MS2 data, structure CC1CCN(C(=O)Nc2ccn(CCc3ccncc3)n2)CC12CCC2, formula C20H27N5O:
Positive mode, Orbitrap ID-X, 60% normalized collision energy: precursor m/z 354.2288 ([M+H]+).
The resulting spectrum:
(140.1432 5) [C9H18N+]
(110.0346 19) [C4H4N3O+]
(106.0649 100) [C7H8N+]
(81.0696 13) [C6H9+]
(79.0539 2) [C6H7+]
(67.0540 6) [C5H7+]
